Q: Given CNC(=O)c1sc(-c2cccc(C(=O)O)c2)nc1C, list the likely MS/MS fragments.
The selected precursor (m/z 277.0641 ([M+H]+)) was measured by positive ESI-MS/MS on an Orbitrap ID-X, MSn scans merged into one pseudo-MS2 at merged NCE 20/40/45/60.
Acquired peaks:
strong (>30%): 44.9794 148.0394 165.0006 176.0529 202.0322 220.0427 277.0643
medium (5-30%): 65.0386 68.9793 70.9949 73.0106 77.0385 104.0495 118.9950 121.0106 147.0263 174.0373 246.0221
weak (<5%): 95.0491 102.0338
